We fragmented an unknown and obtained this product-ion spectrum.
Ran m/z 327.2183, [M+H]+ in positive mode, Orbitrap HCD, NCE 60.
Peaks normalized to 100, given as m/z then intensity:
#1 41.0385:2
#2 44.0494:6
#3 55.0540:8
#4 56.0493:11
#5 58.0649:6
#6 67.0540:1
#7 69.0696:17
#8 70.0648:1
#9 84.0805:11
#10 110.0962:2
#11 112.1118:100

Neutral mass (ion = [M+H]+): 327.2183 - 1.0073 = 326.2110 Da.
5 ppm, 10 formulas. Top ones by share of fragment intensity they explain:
C19H26N4O +1.1 ppm, 100%
C9H24F2N10O +2.3 ppm, 100%
C16H27FN4O2 -2.4 ppm, 100%
C17H31N2O2P -4.0 ppm, 100%
Parsimony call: C19H26N4O (+1.1 ppm, RDBE 9) beats C9H24F2N10O, which covers the fragments equally but needs more heteroatom kinds.
Top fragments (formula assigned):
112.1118 C7H14N+, loss of C12H13N3O
84.0805 C5H10N+, loss of C14H17N3O; tetrahydropyridinium (piperidine type)
69.0696 C5H9+, loss of C14H18N4O
58.0649 C3H8N+, loss of C16H19N3O
56.0493 C3H6N+, loss of C16H21N3O
55.0540 C4H7+, loss of C15H20N4O
44.0494 C2H6N+, loss of C17H21N3O
The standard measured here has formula C19H26N4O and structure Cc1cccc(C)c1NC(=O)c1cnn(CCN2CCCCC2)c1.
